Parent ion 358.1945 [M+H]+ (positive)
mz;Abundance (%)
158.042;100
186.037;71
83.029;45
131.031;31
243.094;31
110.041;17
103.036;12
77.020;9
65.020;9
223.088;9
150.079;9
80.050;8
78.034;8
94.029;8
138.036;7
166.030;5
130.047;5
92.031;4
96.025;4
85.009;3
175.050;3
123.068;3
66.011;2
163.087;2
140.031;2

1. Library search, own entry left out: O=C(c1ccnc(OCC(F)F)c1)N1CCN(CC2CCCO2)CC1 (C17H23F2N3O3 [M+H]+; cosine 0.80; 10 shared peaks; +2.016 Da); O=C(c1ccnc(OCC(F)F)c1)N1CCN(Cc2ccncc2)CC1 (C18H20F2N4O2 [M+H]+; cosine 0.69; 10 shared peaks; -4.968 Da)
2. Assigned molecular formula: C17H25F2N3O3
3. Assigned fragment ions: 243.094 C11H13F2N2O2+; 186.037 C8H6F2NO2+; 158.042 C7H6F2NO+
4. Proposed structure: CC1CN(CCN(C)C(=O)c2ccnc(OCC(F)F)c2)CC(C)O1
5. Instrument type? Bruker timsTOF Pro 2
6. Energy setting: 60 eV
7. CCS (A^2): 191.3
